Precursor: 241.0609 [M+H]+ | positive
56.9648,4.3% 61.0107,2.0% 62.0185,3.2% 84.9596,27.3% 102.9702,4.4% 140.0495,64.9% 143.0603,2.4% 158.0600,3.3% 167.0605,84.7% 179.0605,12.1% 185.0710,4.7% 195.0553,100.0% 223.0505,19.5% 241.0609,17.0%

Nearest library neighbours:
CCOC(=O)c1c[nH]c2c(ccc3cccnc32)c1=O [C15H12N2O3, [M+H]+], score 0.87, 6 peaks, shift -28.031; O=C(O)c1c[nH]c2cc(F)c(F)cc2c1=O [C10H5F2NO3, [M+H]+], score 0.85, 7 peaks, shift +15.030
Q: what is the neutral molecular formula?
C13H8N2O3
Class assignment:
Organoheterocyclic compounds > Phenanthrolines
What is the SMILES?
O=C(O)c1c[nH]c2c(ccc3cccnc32)c1=O
Q: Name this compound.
1,4-DPCA
MS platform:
Orbitrap ID-X
Collision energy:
NCE 60%
